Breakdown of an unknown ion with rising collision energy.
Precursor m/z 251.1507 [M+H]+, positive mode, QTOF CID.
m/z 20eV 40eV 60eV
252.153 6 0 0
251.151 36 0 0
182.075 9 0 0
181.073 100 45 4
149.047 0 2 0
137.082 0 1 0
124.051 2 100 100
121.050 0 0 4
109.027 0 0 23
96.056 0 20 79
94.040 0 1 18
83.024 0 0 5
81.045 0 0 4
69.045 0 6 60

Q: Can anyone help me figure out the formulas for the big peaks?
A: 181.073 C7H9N4O2+
Q: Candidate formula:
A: C12H18N4O2
Q: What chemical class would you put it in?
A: Organoheterocyclic compounds / Imidazopyrimidines
Q: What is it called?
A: Theophylline, 7-isopentyl-
Q: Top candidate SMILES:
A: CC(C)CCn1cnc2c1c(=O)n(C)c(=O)n2C
